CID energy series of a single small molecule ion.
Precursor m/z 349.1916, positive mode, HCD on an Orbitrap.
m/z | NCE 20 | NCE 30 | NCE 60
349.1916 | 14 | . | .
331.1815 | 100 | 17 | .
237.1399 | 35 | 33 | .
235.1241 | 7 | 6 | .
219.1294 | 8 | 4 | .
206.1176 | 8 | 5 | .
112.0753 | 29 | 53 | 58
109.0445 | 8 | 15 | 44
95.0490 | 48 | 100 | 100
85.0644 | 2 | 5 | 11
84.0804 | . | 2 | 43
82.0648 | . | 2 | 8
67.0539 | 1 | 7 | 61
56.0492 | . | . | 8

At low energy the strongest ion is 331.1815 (C19H24FN2O2+), but at high energy 95.0490 (C6H7O+) outgrows it.
Q: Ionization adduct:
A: [M+H]+
Q: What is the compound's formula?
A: C19H25FN2O3
Q: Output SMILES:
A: O=C(NCc1ccc(F)cc1)C1CCN(C(=O)C2(O)CCCC2)CC1
